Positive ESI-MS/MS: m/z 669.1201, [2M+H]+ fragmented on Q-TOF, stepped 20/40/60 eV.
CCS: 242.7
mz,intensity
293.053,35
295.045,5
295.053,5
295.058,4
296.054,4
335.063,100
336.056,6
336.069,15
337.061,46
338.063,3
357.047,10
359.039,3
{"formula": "C13H16ClFN2O3S"}
